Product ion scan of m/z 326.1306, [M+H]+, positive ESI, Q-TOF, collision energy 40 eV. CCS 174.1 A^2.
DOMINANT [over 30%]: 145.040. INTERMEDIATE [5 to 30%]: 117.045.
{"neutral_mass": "325.1227", "formula": "C18H16FN3O2", "fragments": "145.040 C8H5N2O+", "smiles": "O=C(c1cccc2[nH]cnc12)N1CC(O)CC1c1cccc(F)c1"}
